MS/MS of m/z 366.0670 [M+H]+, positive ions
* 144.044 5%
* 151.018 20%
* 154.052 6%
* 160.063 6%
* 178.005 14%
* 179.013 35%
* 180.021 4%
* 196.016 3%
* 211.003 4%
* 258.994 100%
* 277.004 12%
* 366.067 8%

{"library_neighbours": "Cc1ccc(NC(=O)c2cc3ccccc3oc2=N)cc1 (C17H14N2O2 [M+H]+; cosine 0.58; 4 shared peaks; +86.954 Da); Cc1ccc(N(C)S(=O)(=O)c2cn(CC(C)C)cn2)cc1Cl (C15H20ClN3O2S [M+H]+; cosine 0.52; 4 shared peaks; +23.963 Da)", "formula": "C16H16ClN3O3S", "class": "Benzodiazines", "smiles": "Cc1ccccc1N1C(=O)c2cc(S(N)(=O)=O)c(Cl)cc2NC1C", "name": "BIDD:GT0410", "instrument": "Orbitrap ID-X", "collision_energy": "merged NCE 20/30/60"}
